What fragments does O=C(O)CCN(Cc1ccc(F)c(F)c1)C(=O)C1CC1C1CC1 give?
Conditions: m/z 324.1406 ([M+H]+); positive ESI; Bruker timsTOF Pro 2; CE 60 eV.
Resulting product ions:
127.0358 100
79.0546 17
81.0700 10
101.0201 10
77.0390 9
107.0297 6
